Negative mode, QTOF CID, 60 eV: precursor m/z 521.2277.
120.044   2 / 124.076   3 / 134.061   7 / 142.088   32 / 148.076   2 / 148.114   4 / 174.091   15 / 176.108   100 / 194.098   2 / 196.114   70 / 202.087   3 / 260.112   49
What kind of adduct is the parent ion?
[2M-H]-
Which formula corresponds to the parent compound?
C12H17F2NO3
Anyone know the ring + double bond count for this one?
4
Structure, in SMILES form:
CC1CCCN(C(=O)C2CC(F)(F)C2)C1C(=O)O
